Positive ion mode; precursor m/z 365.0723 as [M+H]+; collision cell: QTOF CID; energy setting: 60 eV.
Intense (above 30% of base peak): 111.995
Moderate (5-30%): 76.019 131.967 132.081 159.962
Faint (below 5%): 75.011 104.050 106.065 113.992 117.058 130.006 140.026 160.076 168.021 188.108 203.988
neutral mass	364.0648
formula	C17H17ClN2O3S
fragments	188.108 C12H14NO+; 159.962 C5H3ClNOS+; 132.081 C9H10N+; 131.967 C4H3ClNS+; 117.058 C8H7N+; 111.995 C5H3ClN+; 106.065 C7H8N+; 76.019 C5H2N+
rdbe	10
smiles	CC(C(=O)N1CCCc2ccccc21)S(=O)(=O)c1ncccc1Cl
name	2-[(3-chloropyridin-2-yl)sulfonyl]-1-(1,2,3,4-tetrahydroquinolin-1-yl)propan-1-one
